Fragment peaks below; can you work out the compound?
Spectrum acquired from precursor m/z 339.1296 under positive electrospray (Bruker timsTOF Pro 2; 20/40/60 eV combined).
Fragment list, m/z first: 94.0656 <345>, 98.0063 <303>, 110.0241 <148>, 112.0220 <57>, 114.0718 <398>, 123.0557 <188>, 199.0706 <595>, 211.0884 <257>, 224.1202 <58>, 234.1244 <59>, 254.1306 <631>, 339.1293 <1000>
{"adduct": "[M+H]+", "formula": "C15H19FN4O2S", "smiles": "Cc1cc(C(=O)N(C)CC2CC(F)CN2Cc2nccs2)no1"}
